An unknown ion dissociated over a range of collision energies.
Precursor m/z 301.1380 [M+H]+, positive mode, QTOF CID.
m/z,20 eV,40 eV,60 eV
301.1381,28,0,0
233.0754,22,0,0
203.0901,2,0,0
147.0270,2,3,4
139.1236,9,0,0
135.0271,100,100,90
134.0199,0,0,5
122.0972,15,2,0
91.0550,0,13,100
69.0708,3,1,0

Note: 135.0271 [C8H7S+] is the top peak at low CE, replaced by 91.0550 [C7H7+] once the energy is high.
Main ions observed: 233.0754 C12H13N2OS+, 135.0271 C8H7S+, 122.0972 C8H12N+, 91.0550 C7H7+. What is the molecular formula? C17H20N2OS. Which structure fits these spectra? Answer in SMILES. CC(C1CC1)N(CCC#N)C(=O)C1CSc2ccccc21.
